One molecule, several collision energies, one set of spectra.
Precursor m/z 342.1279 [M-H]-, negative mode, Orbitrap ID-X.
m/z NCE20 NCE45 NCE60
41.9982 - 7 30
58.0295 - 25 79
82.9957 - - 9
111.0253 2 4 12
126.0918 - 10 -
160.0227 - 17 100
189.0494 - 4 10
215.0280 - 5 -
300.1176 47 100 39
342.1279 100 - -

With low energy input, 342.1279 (C18H20N3O2S-) is the prominent product ion; with high energy input, 160.0227 (C9H6NS-) is.
Formula	C18H21N3O2S
Smiles	CC(=O)N1CCC(C(=O)NCc2ccnc(-c3cccs3)c2)CC1
